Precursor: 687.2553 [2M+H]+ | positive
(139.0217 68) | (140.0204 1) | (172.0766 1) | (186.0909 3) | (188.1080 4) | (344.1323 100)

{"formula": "C19H21NO3S", "fragments": "344.1323 C19H22NO3S+, 188.1080 C12H14NO+, 139.0217 C7H7OS+", "smiles": "OC(=O)CCC1Cc2ccccc2N(C(=O)c2cc(C)sc2C)C1", "name": "3-[1-(2,5-dimethylthiophene-3-carbonyl)-1,2,3,4-tetrahydroquinolin-3-yl]propanoic acid", "instrument": "Bruker timsTOF Pro 2", "collision_energy": "stepped 20/40/60 eV", "ccs": "236.3"}
